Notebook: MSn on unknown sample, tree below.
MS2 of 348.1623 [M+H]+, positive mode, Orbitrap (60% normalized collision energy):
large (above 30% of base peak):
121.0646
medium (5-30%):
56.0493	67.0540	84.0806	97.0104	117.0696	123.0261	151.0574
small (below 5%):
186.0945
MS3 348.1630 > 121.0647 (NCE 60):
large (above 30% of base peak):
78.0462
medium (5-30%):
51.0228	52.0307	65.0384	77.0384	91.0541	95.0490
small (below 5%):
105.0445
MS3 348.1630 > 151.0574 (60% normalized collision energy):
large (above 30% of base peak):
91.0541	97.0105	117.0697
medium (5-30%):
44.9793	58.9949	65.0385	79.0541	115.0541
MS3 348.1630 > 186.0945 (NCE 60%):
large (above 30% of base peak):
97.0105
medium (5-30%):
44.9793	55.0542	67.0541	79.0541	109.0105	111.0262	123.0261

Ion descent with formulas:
C19H26NO3S+ -(C11H17NO2S)-> C8H9O+
C19H26NO3S+ -(C10H15NO3)-> C9H11S+
C19H26NO3S+ -(C10H10O2)-> C9H16NOS+
Suggest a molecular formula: C19H25NO3S. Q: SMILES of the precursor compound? COc1ccc(CCC(=O)NCCC(CCO)c2cccs2)cc1.
